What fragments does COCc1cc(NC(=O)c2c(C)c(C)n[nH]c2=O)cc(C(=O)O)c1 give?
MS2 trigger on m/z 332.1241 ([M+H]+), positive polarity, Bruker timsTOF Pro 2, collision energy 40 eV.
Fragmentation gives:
95.0501 / 13 <C6H7O+>, 122.0616 / 13, 123.0575 / 23, 136.0728 / 10, 150.0545 / 14 <C8H8NO2+>, 151.0498 / 100 <C7H7N2O2+>, 227.0686 / 10, 254.0916 / 23 <C14H12N3O2+>
